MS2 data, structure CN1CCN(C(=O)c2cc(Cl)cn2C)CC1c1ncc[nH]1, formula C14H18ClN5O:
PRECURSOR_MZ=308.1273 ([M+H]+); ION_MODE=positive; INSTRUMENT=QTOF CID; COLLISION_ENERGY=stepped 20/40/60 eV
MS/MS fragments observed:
{69.0448: 24 = C3H5N2+ / 97.0762: 39 = C5H9N2+ / 142.0060: 100 = C6H5ClNO+ / 240.0904: 65 = C11H15ClN3O+ / 308.1278: 22 = C14H19ClN5O+}
Ion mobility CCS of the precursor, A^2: 169.1
